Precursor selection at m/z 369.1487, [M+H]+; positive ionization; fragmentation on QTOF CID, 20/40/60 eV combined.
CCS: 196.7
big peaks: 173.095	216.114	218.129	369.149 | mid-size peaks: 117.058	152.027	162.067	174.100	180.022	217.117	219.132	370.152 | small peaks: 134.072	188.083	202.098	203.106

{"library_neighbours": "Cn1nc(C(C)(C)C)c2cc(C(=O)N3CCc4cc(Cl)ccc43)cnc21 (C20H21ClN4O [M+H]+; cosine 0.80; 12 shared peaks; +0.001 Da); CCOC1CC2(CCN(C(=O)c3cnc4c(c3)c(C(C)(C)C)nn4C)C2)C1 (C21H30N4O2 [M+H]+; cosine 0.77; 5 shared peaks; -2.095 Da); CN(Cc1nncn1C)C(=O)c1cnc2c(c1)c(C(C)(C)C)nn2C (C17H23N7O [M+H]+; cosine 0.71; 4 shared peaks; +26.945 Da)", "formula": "C20H21ClN4O", "fragments": "218.129 C12H16N3O+; 216.114 C12H14N3O+; 202.098 C11H12N3O+; 180.022 C9H7ClNO+; 162.067 C8H8N3O+; 152.027 C8H7ClN+; 134.072 C7H8N3+; 117.058 C8H7N+", "smiles": "Cn1nc(C(C)(C)C)c2cc(C(=O)N3Cc4cccc(Cl)c4C3)cnc21"}
